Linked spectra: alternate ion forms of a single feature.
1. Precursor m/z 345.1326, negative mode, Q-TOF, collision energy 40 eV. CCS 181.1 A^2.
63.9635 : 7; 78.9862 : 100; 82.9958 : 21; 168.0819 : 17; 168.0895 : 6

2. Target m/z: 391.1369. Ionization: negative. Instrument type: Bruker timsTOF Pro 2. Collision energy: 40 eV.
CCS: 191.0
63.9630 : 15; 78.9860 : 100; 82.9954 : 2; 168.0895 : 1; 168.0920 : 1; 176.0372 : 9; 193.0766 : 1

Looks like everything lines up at 346.1399 from 345.1326 as [M-H]-; 346.1387 from 391.1369 as [M+HCOO]- neutral.
- What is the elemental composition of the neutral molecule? C15H26N2O3S2
- Annotated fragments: from the [M+HCOO]- precursor, 176.0372 C6H10NO3S-; 78.9860 CH3O2S-; 63.9630 O2S-
- Can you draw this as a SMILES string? CC(CCS(C)(=O)=O)NC(=O)NC(c1cccs1)C(C)(C)C
- Exam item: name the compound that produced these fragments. 1-[2,2-dimethyl-1-(thiophen-2-yl)propyl]-3-(4-methanesulfonylbutan-2-yl)urea
